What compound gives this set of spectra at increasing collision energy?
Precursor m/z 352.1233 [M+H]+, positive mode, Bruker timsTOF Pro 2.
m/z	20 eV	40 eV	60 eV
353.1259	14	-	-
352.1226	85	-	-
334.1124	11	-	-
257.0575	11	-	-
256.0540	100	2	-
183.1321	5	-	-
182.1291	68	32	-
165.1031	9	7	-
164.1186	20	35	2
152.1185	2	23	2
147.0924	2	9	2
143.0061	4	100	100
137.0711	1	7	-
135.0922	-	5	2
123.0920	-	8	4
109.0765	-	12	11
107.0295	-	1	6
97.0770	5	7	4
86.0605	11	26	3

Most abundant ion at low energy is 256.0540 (C12H12ClFNO2+); at high energy it is 143.0061 (C7H5ClF+).
{"fragments": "334.1124 C17H18ClFN3O+, 256.0540 C12H12ClFNO2+, 182.1291 C9H16N3O+, 164.1186 C9H14N3+, 152.1185 C8H14N3+, 143.0061 C7H5ClF+, 109.0765 C6H9N2+, 86.0605 C4H8NO+", "formula": "C17H19ClFN3O2", "smiles": "Cc1nn(C)cc1C1OCCC1NC(=O)Cc1ccc(F)cc1Cl"}
